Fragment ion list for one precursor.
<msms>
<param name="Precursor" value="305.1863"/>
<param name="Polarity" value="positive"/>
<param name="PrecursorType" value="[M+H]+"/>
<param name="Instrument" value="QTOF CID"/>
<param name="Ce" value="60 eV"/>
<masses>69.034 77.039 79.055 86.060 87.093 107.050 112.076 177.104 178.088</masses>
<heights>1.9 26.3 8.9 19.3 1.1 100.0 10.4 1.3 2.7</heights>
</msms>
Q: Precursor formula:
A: C17H25N2O3+
Q: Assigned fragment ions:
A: 112.076 C6H10NO+; 107.050 C7H7O+; 86.060 C4H8NO+; 79.055 C6H7+; 77.039 C6H5+
Q: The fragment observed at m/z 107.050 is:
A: C7H7O+
Q: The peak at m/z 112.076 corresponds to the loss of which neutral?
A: C11H15NO2
Q: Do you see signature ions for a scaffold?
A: 77.039 = phenyl
Q: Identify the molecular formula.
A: C17H24N2O3
Q: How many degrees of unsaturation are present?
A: 7
Q: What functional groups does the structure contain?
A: amide; lactam; benzene ring
Q: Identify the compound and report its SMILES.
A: CC(C)Oc1cccc(CC(=O)N2CCNC(=O)CC2C)c1
